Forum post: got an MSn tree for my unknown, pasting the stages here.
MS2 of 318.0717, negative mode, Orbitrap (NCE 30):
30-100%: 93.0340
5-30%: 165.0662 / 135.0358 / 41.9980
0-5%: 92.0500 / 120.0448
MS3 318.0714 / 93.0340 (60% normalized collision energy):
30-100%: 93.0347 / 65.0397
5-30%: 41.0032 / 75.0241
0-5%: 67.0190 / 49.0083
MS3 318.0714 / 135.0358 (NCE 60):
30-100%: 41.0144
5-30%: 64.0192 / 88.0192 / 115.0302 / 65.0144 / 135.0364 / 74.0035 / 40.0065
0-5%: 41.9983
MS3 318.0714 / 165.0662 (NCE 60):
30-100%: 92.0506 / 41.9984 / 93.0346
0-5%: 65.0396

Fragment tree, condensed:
C15H13FN3O2S-, minus C9H8FN3OS gives C6H5O-
C15H13FN3O2S-, minus C7H4FNS gives C8H9N2O2-
adduct	[M-H]-
formula	C15H14FN3O2S
smiles	O=C(COc1ccccc1)NNC(=S)Nc1ccc(F)cc1
